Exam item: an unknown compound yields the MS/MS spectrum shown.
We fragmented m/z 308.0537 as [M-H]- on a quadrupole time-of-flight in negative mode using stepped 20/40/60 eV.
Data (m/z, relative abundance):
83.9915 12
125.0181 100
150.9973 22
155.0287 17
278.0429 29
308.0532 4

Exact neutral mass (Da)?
309.0606
Precursor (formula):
C13H14N3O2S2-
MS2 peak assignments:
278.0429 C12H12N3OS2-, 155.0287 C6H7N2OS-, 150.9973 C6H3N2OS-, 125.0181 C5H5N2S-, 83.9915 C3H2NS-
What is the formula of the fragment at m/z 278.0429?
C12H12N3OS2-
From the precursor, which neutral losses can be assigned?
CH2O (formaldehyde) to 278.0429
MolecularFormula:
C13H15N3O2S2
How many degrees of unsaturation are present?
8
Functional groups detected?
urea; thiophene; thiazole
Please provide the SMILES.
Cc1ccc(CNC(=O)Nc2nc3c(s2)COCC3)s1
Name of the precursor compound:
3-[(5-methylthiophen-2-yl)methyl]-1-{4H,6H,7H-pyrano[4,3-d][1,3]thiazol-2-yl}urea
